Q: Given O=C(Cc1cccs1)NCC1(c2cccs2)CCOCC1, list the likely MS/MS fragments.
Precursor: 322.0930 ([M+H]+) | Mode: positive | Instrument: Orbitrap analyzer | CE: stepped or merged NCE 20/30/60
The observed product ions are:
83.049, 28; 97.011, 100; 125.006, 26; 126.037, 37; 135.026, 22; 142.032, 48; 163.058, 22; 322.093, 73
